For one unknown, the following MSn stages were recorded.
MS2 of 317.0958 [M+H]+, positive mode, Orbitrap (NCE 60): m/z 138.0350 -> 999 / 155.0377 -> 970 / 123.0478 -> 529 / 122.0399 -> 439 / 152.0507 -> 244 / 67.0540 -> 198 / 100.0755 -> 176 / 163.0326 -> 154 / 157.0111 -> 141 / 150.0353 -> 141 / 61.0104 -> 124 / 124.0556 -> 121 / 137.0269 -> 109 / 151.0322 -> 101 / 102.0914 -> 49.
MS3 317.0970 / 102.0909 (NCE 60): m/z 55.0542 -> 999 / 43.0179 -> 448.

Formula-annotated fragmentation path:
C13H18FN2O4S+, minus C8H6FNO3S gives C5H12NO+
Formula	C13H17FN2O4S
Smiles	CS(=O)(=O)Nc1ccc(F)cc1C(=O)NC1CCOCC1
